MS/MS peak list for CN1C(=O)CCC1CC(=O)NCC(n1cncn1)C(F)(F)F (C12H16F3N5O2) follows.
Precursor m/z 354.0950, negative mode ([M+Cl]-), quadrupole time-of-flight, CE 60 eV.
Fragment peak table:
83.006, 56; 103.010, 10; 110.016, 6; 130.022, 100; 257.095, 13
Collision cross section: 243.0
